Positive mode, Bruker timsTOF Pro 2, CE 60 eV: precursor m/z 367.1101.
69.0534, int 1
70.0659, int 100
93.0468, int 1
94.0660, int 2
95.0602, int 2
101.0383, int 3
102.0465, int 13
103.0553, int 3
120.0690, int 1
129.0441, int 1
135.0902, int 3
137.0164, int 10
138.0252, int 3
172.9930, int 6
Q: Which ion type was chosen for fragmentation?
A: [M+H]+
Q: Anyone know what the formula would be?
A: C17H20Cl2N4O
Q: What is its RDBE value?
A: 9
Q: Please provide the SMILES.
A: CC(NC(=O)N1CCCC1c1cnn(C)c1)c1ccc(Cl)cc1Cl
